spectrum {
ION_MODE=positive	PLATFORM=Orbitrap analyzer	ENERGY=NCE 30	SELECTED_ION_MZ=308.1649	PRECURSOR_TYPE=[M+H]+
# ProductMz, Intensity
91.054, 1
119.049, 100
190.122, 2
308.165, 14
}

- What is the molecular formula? C20H21NO2
- Formula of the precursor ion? C20H22NO2+
- Main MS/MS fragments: 119.049 C8H7O+
- Deduced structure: CC1=CC(C)(C)Nc2ccc(OC(=O)c3cccc(C)c3)cc21
- What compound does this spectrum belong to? 2,2,4-trimethyl-1,2-dihydro-6-quinolinyl 3-methylbenzoate
